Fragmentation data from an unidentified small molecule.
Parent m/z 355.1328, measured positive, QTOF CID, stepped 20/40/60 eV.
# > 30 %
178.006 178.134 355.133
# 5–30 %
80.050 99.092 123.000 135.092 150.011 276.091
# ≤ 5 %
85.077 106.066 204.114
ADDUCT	[M+H]+
FORMULA	C19H19ClN4O
SMILES	O=C(c1cc2cc(Cl)ccc2[nH]1)N1CCN(Cc2ccncc2)CC1
